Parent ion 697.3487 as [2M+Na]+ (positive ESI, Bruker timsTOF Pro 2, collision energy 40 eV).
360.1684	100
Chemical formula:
C20H23N3O2
Annotate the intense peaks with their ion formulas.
360.1684 C20H23N3NaO2+
